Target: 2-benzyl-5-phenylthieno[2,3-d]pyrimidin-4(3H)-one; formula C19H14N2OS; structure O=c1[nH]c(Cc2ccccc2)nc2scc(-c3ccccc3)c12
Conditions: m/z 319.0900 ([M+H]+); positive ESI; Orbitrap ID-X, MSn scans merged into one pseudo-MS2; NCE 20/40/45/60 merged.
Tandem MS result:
mz,intensity,formula
91.0540,28,C7H7+
115.0541,31,
140.0493,13,
186.0133,11,
202.0320,40,
214.0321,60,
241.0429,17,C13H9N2OS+
319.0899,100,C19H15N2OS+
